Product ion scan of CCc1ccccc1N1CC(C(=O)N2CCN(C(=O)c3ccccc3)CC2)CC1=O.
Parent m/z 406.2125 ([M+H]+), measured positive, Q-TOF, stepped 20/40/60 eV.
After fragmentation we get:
High (30-100%): 406.2129 [C24H28N3O3+]; 273.1238 [C15H17N2O3+]; 134.0970 [C9H12N+]; 119.0733 [C8H9N+]; 105.0337 [C7H5O+]
Mid (5-30%): 118.0655 [C8H8N+]; 77.0387 [C6H5+]
Low (0-5%): 174.0919 [C11H12NO+]
CCS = 190.1
